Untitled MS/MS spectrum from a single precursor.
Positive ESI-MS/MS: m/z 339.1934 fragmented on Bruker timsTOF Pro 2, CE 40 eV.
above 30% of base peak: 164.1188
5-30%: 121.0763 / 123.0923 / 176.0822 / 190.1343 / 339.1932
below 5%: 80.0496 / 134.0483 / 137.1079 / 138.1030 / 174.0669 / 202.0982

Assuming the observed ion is [M+H]+, M is 339.1934 - 1.0073 = 338.1861 Da.
10 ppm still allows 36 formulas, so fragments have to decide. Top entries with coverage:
C15H23FN6O2 -1.6 ppm, 100%
C18H22N6O +1.8 ppm, 100%
C16H27N4O2P -3.1 ppm, 100%
C15H26N6OS -8.2 ppm, 100%
Tied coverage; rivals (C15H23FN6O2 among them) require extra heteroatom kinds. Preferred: C18H22N6O, +1.8 ppm, RDBE 11.
Major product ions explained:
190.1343 C11H16N3+, loss of C7H7N3O
176.0822 C9H10N3O+, loss of C9H13N3
164.1188 C9H14N3+, loss of C9H9N3O
123.0923 C7H11N2+, loss of C11H12N4O
121.0763 C7H9N2+, loss of C11H14N4O
The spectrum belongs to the C18H22N6O compound Cc1nc(C)c(C)c(N2CCN(c3cccc4[nH]c(=O)[nH]c34)CC2)n1.
